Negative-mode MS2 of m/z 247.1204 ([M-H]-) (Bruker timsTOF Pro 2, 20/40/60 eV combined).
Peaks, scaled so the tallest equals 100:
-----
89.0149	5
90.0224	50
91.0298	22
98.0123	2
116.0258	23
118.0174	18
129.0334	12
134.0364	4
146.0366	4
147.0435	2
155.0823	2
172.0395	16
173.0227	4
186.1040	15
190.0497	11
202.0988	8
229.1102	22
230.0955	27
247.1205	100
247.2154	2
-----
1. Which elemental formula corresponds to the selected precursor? C12H15N4O2-
2. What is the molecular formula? C12H16N4O2
3. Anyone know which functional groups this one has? amide, nitrile
4. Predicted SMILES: C(C)(C)(C)C(NC(=O)c1cc(C#N)c[nH]1)C(N)=O
5. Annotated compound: (2S)-2-[(4-cyano-1H-pyrrol-2-yl)formamido]-3,3-dimethylbutanamide
